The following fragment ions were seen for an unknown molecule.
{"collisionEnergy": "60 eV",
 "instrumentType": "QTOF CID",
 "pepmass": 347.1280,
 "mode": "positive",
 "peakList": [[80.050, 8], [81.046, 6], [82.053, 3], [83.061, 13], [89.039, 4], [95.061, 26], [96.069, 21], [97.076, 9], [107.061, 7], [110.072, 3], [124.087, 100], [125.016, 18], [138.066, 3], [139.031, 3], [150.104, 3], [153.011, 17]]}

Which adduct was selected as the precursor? [M+H]+. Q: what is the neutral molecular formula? C17H19ClN4O2. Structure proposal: Cc1ccc(C(=O)NC2CCN(c3cc(C)nn3C)C2=O)c(Cl)c1.
